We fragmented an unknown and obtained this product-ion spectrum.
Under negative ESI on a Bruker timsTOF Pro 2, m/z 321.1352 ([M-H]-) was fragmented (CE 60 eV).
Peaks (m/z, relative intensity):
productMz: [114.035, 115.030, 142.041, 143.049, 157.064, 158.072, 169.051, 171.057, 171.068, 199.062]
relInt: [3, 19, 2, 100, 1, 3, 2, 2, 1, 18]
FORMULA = C18H18N4O2
GROUPS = amide; methoxy; benzene ring
SMILES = c1n[nH]c(-c2ccc(C(=O)N(C)Cc3cccc(OC)c3)cc2)n1
